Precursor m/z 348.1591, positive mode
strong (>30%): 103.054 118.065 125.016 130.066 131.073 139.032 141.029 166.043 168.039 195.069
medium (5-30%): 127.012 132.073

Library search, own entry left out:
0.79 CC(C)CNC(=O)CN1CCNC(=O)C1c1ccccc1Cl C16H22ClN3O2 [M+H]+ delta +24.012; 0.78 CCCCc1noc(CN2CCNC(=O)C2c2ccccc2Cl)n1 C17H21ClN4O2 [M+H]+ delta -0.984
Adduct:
[M+H]+
Candidate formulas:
C17H22ClN5O (+1.5 ppm), C17H30ClNS2 (+2.9 ppm), C10H18F5N7O (+7.3 ppm), C11H27Cl2N5O3 (+7.9 ppm); 59 CHNOPSFCl formulas within 10 ppm
Based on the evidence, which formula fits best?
C17H22ClN5O
Product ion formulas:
166.043 C9H9ClN+, 125.016 C7H6Cl+, 118.065 C8H8N+
Seeing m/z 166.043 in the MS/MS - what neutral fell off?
C8H14N4O
Rings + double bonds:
9
Structure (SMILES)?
CCCn1c(C)nnc1CN1CCNC(=O)C1c1ccccc1Cl
Instrument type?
Bruker timsTOF Pro 2
Collision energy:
60 eV
Collision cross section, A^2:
175.7
